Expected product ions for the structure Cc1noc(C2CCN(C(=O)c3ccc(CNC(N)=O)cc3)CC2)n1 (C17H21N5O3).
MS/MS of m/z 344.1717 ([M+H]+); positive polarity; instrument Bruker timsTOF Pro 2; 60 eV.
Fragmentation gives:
strong (>30%): 89.039 104.050 132.045 160.040
medium (5-30%): 77.039 79.055 105.034 106.065
weak (<5%): 91.055 116.050 134.060 177.066
CCS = 190.7
